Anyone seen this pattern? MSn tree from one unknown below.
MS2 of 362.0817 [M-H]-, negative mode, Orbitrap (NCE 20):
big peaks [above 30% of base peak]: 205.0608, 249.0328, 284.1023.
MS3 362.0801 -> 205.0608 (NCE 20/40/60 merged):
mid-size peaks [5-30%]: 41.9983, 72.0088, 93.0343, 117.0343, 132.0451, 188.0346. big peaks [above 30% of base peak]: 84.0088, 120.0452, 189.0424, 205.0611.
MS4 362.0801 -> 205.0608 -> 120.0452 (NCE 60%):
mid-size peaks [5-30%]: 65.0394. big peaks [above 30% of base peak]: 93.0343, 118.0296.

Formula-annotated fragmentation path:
C16H16N3O5S- -(C6H7NO2S)-> C10H9N2O3- -(C3H3NO2)-> C7H6NO-
Question: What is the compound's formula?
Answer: C16H17N3O5S
Question: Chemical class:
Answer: Lactams / Beta lactams
Question: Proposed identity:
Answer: cefadroxil
Question: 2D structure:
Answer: C(N)(C(=O)NC1C(=O)N2C(C(=O)O)=C(C)CSC12)c1ccc(O)cc1
